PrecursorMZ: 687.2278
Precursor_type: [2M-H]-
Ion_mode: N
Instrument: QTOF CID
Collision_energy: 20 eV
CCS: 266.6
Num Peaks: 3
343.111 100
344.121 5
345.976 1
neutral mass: 344.1172
formula: C18H17FN2O4
